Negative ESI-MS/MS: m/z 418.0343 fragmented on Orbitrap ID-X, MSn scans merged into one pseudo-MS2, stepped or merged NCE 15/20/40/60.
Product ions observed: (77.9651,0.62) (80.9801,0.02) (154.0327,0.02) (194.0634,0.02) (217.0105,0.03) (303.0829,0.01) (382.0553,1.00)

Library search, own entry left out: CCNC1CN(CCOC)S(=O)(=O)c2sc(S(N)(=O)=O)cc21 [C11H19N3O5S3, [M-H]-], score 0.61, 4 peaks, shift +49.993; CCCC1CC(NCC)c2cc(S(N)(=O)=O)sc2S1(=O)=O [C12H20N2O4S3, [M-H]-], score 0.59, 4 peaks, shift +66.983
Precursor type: [M+Cl]-
Computed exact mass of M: 383.0643
Assigned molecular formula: C12H21N3O5S3
Can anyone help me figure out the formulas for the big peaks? 382.0553 C12H20N3O5S3-; 217.0105 C7H9N2O2S2-; 77.9651 NO2S-
State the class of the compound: Organoheterocyclic compounds / Thienothiazines
Q: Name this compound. Brinzolamide
Connectivity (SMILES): CCNC1CN(CCCOC)S(=O)(=O)c2sc(S(N)(=O)=O)cc21
